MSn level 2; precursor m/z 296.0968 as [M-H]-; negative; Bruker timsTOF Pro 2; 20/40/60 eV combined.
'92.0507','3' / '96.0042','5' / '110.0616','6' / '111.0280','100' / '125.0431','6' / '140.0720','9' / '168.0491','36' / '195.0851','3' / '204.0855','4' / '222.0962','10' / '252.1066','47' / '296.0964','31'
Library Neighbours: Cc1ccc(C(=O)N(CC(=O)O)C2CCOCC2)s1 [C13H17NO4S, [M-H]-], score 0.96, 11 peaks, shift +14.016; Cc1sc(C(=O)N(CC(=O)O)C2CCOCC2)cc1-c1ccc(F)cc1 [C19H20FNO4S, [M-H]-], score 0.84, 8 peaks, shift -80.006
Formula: C14H19NO4S
Fragments: 252.1066 C13H18NO2S-, 222.0962 C12H16NOS-, 168.0491 C8H10NOS-, 140.0720 C7H10NO2-, 111.0280 C6H7S-
Neutral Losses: CO2 (carbon dioxide) to 252.1066
Smiles: CCc1ccc(C(=O)N(CC(=O)O)C2CCOCC2)s1
